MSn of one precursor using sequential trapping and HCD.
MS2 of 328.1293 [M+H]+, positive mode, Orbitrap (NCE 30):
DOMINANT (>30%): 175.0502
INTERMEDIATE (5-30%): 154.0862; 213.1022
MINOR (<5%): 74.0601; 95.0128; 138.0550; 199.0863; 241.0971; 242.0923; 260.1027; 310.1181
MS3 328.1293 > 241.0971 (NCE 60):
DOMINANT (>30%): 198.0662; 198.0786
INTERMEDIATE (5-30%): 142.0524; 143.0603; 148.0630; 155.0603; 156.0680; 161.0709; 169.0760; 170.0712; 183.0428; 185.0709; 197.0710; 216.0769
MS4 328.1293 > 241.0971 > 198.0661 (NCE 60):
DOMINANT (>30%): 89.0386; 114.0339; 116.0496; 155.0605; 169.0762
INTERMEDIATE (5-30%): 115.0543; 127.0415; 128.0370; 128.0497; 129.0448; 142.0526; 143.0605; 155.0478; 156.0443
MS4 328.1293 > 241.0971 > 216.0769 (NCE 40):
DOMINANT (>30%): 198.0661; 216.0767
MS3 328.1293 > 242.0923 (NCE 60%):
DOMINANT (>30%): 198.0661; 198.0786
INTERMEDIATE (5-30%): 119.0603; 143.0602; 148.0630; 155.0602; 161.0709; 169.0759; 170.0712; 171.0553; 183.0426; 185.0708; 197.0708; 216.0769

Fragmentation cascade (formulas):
C17H18N3O4+ -(C4H6O2)-> C13H12N3O2+
- Neutral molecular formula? C17H17N3O4
- What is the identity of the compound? 6-[2-(furan-2-yl)morpholine-4-carbonyl]-1-methyl-2,3-dihydro-1H-1,3-benzodiazol-2-one
- Proposed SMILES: Cn1c(=O)[nH]c2ccc(C(=O)N3CCOC(c4ccco4)C3)cc21
